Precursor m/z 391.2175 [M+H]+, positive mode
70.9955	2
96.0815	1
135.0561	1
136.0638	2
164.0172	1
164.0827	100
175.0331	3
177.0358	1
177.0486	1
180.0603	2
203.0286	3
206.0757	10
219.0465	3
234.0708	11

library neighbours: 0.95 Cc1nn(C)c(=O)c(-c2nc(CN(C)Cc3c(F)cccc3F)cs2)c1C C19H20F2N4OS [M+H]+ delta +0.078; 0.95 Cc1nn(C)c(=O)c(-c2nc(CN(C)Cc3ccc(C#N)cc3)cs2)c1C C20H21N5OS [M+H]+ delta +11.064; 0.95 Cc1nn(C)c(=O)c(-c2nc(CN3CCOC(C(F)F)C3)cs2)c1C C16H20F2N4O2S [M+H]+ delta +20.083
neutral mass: 390.2089
candidate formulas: C17H31FN4O3S (+0.3 ppm), C15H33F3N4S2 (+0.9 ppm), C19H32ClF5 (-2.7 ppm), C20H30N4O2S (+3.3 ppm); 69 CHNOPSFCl formulas within 10 ppm
formula: C20H30N4O2S
rdbe: 8
groups: methoxy; tertiary amine; pyrrolidine; thiazole
smiles: CCCC1(COC)CCCN1Cc1csc(-c2c(C)c(C)nn(C)c2=O)n1
instrument: Bruker timsTOF Pro 2
collision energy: 60 eV
ccs: 193.5
